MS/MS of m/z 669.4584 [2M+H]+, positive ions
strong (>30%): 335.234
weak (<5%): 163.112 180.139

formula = C19H30N2O3
smiles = O=C(NCCc1ccc(OC(C)C)cc1)NC1CCC(CO)CC1
name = 3-{2-[4-(propan-2-yloxy)phenyl]ethyl}-1-[(1s,4s)-4-(hydroxymethyl)cyclohexyl]urea
instrument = Bruker timsTOF Pro 2
collision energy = 20 eV
ccs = 270.8
